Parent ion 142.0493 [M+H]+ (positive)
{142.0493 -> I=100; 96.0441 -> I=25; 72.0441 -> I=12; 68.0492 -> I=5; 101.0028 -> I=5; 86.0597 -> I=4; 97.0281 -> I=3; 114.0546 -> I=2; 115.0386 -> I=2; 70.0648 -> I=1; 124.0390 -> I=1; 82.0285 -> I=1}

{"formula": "C6H7NO3", "fragments": "96.0441 C5H6NO+, 68.0492 C4H6N+", "smiles": "O=C(O)CCc1cnco1", "name": "3-(1,3-oxazol-5-yl)propanoic acid", "instrument": "Orbitrap ID-X", "collision_energy": "20% (normalized)"}
